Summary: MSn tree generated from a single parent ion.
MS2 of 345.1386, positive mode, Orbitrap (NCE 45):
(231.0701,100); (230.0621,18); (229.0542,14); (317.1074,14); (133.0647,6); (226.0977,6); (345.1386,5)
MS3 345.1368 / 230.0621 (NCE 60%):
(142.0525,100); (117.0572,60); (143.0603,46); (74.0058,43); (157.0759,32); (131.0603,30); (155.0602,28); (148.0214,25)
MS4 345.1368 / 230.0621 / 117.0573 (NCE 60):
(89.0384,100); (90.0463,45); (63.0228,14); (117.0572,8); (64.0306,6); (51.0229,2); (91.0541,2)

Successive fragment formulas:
C17H21N4O2S+, minus C6H11O2 gives C11H10N4S+, minus C3H3N3S gives C8H7N+
Which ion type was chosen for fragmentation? [M+H]+. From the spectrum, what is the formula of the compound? C17H20N4O2S. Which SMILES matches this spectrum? CCOC(=O)C(CC)Sc1nnc(-c2c[nH]c3ccccc23)n1C.
